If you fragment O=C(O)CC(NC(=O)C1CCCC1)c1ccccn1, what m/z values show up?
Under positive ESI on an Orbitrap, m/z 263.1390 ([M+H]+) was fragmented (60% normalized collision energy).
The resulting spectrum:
41.0385/12 "C3H5+"
69.0696/100 "C5H9+"
104.0493/15 "C7H6N+"
106.0650/16 "C7H8N+"
107.0602/35 "C6H7N2+"
132.0443/60 "C8H6NO+"
150.0550/8 "C8H8NO2+"
